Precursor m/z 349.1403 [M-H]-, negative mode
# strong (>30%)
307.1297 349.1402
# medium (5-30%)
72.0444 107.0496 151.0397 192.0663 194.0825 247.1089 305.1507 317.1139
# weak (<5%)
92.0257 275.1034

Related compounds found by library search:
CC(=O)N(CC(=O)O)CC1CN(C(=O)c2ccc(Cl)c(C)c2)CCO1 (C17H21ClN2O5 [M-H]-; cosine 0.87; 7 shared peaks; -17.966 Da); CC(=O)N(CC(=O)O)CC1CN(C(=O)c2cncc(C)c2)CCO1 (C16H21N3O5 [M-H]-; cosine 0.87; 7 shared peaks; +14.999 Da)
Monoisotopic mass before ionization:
350.1478
Which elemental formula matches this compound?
C17H22N2O6
So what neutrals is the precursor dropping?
C2H2O (ketene) to 307.1297
Name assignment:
2-(N-{[4-(3-methoxybenzoyl)morpholin-2-yl]methyl}acetamido)acetic acid
Best-matching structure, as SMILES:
COc1cccc(C(=O)N2CCOC(CN(CC(=O)O)C(C)=O)C2)c1
Instrument:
Bruker timsTOF Pro 2
Which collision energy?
stepped 20/40/60 eV
CCS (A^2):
177.8
